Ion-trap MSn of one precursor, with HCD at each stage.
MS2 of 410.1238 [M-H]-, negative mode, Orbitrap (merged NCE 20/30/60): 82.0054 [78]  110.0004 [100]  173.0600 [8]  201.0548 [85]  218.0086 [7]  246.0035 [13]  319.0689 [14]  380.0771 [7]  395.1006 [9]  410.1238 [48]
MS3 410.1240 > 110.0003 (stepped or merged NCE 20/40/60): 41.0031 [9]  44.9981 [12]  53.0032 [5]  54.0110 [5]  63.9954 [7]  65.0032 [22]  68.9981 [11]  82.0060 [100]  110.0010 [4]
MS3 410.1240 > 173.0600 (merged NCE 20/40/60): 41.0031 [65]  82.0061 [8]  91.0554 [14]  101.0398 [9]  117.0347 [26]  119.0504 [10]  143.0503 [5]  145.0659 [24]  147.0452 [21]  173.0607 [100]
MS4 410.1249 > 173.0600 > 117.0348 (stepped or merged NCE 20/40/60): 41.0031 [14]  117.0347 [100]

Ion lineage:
C22H20NO7- -(C17H18NO4)-> C5H2O3-
C22H20NO7- -(C11H11NO5)-> C11H9O2- -(C3H4O)-> C8H5O-
Question: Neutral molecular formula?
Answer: C22H21NO7
Question: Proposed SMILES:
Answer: COc1cc(NC(=O)c2cc(=O)c(OCc3ccccc3)co2)cc(OC)c1OC
